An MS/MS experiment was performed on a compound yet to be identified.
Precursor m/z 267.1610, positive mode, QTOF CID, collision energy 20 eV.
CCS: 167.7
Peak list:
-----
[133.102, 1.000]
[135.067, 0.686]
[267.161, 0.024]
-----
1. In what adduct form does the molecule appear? [M+H]+
2. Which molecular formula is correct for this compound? C16H18N4
3. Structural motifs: nitrile, benzene ring
4. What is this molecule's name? 5-{[1-(2,4-dimethylphenyl)ethyl](methyl)amino}pyrazine-2-carbonitrile
5. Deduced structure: Cc1ccc(C(C)N(C)c2cnc(C#N)cn2)c(C)c1
